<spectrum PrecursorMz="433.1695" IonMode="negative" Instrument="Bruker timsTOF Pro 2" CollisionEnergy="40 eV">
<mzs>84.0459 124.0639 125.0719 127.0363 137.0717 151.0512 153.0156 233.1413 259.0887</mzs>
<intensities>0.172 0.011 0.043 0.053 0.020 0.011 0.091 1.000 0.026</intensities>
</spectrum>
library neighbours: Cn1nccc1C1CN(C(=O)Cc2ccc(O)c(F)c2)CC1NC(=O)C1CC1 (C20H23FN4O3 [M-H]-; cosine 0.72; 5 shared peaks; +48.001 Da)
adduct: [M+HCOO]-
formula: C20H22F2N4O2
precursor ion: C21H23F2N4O4-
fragments: 233.1413 C12H17N4O-; 153.0156 C8H3F2O-; 84.0459 C4H6NO-
smiles: Cn1ccnc1C1CN(C(=O)Cc2cc(F)ccc2F)CC1NC(=O)C1CC1
